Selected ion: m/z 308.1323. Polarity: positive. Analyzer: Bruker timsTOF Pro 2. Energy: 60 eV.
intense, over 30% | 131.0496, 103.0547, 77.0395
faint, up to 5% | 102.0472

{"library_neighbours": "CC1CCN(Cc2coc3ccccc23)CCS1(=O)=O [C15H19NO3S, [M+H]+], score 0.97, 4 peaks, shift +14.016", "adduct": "[M+H]+", "candidate_formulas": "C10H20F3NO6 (+2.4 ppm), C16H21NO3S (+2.6 ppm), C11H22ClN5OS (+5.4 ppm), C10H22N5O2PS (+6.0 ppm), C9H18FN7O2S (+7.7 ppm); 31 CHNOPSFCl formulas within 10 ppm", "formula": "C16H21NO3S", "fragments": "131.0496 C9H7O+, 103.0547 C8H7+, 77.0395 C6H5+", "diagnostic_ions": "77.0395 = phenyl", "smiles": "CC1(C)CCN(Cc2coc3ccccc23)CCS1(=O)=O", "name": "4-[(1-benzofuran-3-yl)methyl]-7,7-dimethyl-1lambda6,4-thiazepane-1,1-dione"}
